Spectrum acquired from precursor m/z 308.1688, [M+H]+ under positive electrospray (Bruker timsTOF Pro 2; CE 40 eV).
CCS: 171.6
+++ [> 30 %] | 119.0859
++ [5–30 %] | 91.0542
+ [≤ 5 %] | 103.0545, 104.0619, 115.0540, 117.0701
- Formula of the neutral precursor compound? C17H25NO2S
- Structure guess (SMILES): O=S(Cc1cc(C)ccc1C)C(C)C(=O)NC1CCCC1
